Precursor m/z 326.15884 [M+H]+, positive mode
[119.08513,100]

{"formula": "C15H18F3N5", "smiles": "Cc1cccc(C)c1Cn1nnc(C2(C(F)(F)F)CCCN2)n1", "instrument": "Orbitrap ID-X", "collision_energy": "NCE 20"}
